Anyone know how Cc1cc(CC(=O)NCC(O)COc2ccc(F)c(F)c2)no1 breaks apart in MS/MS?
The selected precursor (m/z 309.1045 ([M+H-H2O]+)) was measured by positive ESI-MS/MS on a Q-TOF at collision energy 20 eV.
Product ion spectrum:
|peak|Mass|Int.|Annotation|
|:-:|:-:|:-:|:-:|
|1|101.039|3||
|2|121.044|3|C8H6F+|
|3|124.038|16|C6H6NO2+|
|4|141.051|12|C8H7F2+|
|5|151.035|6|C9H5F2+|
|6|153.066|10||
|7|169.047|87|C9H7F2O+|
|8|309.104|100|C15H15F2N2O3+|
CCS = 169.2
